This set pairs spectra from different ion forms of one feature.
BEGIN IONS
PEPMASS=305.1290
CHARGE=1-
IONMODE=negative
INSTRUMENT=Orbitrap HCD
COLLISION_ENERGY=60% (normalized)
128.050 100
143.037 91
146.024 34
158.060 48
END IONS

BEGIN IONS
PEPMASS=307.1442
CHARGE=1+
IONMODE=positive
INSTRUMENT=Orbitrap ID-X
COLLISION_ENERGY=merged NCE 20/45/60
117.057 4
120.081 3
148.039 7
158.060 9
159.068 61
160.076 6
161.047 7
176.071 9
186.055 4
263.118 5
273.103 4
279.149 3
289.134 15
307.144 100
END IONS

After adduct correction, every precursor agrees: 306.1363 from 305.1290 as [M-H]-, 306.1369 from 307.1442 as [M+H]+.
FORMULA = C19H18N2O2
FRAGMENTS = from the [M+H]+ precursor, 289.134 C19H17N2O+; 263.118 C17H15N2O+; 160.076 C10H10NO+; 159.068 C10H9NO+; 158.060 C10H8NO+
SMILES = CCc1ccccc1NC(=O)c1ccnc2ccc(OC)cc12
